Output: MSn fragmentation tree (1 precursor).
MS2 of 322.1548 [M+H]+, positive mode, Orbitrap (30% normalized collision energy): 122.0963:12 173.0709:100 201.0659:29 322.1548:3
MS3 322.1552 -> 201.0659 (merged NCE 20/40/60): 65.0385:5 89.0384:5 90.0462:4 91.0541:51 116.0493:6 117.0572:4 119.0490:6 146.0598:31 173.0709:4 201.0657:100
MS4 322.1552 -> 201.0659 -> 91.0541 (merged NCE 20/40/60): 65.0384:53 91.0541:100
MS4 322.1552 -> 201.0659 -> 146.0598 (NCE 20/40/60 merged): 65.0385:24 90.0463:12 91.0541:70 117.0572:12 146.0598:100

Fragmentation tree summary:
C19H20N3O2+ -(C8H11N)-> C11H9N2O2+ -(C4H2N2O2)-> C7H7+
C19H20N3O2+ -(C8H11N)-> C11H9N2O2+ -(C2HNO)-> C9H8NO+
{"formula": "C19H19N3O2", "smiles": "Cc1ccc(NC(=O)Cc2nn(C)c(=O)c3ccccc23)c(C)c1"}
